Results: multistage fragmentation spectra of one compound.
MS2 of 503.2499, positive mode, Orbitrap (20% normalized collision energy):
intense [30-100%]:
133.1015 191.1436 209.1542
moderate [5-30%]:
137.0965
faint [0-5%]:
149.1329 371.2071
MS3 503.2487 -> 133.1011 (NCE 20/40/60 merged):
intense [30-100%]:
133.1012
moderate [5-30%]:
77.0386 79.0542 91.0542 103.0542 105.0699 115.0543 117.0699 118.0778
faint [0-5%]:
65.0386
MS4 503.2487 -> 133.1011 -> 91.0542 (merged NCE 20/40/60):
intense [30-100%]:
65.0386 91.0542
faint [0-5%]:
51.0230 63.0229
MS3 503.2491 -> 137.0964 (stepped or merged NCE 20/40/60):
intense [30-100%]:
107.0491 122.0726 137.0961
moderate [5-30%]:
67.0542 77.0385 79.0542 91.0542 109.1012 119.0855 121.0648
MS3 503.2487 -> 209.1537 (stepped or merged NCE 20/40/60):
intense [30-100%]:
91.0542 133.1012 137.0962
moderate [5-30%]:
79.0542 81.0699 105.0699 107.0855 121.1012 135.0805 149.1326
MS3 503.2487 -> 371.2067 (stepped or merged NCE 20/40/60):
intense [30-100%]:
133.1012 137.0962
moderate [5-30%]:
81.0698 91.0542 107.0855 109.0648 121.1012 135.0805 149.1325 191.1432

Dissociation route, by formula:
C24H39O11+ -(C14H26O11)-> C10H13+ -(C3H6)-> C7H7+
C24H39O11+ -(C15H26O10)-> C9H13O+
C24H39O11+ -(C11H18O9)-> C13H21O2+
C24H39O11+ -(C5H8O4)-> C19H31O7+
PRECURSOR_TYPE: [M+H]+. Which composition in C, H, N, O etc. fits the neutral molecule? C24H38O11. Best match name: Eriojaposide A. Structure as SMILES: CC1=CC(=O)CC(C)(C)C1C=CC(C)OC1OC(COC2OCC(O)C(O)C2O)C(O)C(O)C1O. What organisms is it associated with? Eriobotrya japonica.
